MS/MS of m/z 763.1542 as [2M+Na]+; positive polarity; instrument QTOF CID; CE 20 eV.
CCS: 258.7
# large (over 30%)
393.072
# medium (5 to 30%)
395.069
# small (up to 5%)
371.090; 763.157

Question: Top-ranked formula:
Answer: C16H19FN2O3S2
